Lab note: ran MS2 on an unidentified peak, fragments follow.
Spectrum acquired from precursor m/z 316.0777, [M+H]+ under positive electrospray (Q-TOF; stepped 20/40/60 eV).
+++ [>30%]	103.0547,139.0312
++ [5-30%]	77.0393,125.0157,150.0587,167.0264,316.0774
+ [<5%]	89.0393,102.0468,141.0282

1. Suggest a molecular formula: C14H18ClNO3S
2. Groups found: amide, benzene ring, aryl chloride
3. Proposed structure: CC1C(NC(=O)CCc2ccccc2Cl)CCS1(=O)=O
